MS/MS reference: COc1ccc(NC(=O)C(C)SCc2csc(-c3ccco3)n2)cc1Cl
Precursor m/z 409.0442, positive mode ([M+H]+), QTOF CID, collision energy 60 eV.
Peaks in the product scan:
Dominant:
70.9951 [C3H3S+]	164.0172 [C8H6NOS+]
Intermediate:
94.0290	136.0221 [C7H6NS+]
Minor:
109.0108	152.0166 [C7H6NOS+]
Collision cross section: 188.0
